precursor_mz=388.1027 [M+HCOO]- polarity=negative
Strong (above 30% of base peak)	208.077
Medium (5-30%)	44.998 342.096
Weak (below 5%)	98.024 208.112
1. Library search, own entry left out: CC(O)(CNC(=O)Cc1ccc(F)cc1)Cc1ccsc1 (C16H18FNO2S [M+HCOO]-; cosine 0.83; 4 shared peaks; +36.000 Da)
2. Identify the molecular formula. C19H18FNO2S
3. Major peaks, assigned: 342.096 C19H17FNO2S-
4. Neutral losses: CH2O2 (formic acid from the adduct) to 342.096
5. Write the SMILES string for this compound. CC(O)(CNC(=O)Cc1ccc(F)cc1)c1cc2ccccc2s1
6. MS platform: Orbitrap ID-X
7. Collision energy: 20% (normalized)
